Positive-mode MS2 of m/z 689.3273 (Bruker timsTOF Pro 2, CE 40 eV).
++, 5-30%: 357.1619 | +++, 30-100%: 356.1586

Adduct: [2M+Na]+
Formula: C17H23N3O4
